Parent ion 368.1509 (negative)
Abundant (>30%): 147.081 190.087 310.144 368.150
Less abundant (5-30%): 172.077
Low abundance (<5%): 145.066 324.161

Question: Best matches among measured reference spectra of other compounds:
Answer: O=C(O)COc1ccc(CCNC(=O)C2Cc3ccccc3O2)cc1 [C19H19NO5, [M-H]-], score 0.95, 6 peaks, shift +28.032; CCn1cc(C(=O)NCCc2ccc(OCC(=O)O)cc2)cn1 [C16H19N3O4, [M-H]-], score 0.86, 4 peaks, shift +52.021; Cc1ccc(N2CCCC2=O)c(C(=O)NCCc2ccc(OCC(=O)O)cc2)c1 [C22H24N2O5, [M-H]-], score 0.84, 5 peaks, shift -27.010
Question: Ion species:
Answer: [M-H]-
Question: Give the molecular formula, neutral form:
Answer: C21H23NO5
Question: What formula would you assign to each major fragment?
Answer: 310.144 C19H20NO3-; 190.087 C11H12NO2-; 147.081 C10H11O-
Question: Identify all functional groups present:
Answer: carboxylic acid; amide; benzene ring
Question: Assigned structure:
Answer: C(Cc1ccc(OCC(=O)O)cc1)NC(=O)C1Cc2cc(C)c(C)cc2O1
Question: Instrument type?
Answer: Bruker timsTOF Pro 2
Question: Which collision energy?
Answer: 20/40/60 eV combined
Question: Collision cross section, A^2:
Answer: 192.9
